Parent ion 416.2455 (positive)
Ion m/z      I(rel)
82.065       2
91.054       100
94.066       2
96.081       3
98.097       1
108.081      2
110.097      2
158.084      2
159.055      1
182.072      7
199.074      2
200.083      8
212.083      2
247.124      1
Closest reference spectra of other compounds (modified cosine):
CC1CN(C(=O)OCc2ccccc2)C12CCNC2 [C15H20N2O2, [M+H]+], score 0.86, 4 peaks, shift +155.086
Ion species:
[M+H]+
Formulas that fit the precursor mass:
C25H29N5O (+2.4 ppm), C17H33F4N5S (-2.5 ppm), C16H35ClFN5O4 (+5.0 ppm); 62 CHNOPSFCl formulas within 10 ppm
Composition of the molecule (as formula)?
C25H29N5O
Determine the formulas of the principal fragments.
200.083 C11H10N3O+; 182.072 C11H8N3+; 96.081 C6H10N+; 91.054 C7H7+
Any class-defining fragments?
91.054 = benzyl/tropylium
Structure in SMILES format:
Cn1cc(NC(=O)N2CCC3(CCN(Cc4ccccc4)C3)C2)c(-c2ccccc2)n1
Name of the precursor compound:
7-benzyl-N-(1-methyl-3-phenyl-1H-pyrazol-4-yl)-2,7-diazaspiro[4.4]nonane-2-carboxamide
Which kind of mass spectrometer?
Bruker timsTOF Pro 2
Energy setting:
60 eV
Collision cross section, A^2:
198.3
